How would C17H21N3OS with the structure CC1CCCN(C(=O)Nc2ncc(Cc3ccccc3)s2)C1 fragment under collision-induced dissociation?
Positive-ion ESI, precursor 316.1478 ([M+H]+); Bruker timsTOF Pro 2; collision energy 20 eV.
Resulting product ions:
ProductMz: 100.1123,126.0919,217.0435,316.1484
Relative: 0.518,0.175,0.856,1.000
CCS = 181.0
